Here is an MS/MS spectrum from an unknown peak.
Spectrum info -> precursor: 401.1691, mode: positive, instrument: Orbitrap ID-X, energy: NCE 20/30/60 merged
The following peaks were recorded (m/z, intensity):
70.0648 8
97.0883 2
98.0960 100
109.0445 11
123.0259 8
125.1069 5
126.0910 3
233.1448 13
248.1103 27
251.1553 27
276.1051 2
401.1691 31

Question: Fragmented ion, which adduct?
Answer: [M+H]+
Question: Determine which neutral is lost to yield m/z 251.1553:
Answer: C8H6OS
Question: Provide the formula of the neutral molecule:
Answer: C22H25FN2O2S
Question: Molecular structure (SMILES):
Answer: CC1(C(=O)NCc2cccc(F)c2)CCCN(C(=O)CSc2ccccc2)C1
Question: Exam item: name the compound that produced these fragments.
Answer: N-[(3-FLUOROPHENYL)METHYL]-3-METHYL-1-[2-(PHENYLSULFANYL)ACETYL]PIPERIDINE-3-CARBOXAMIDE
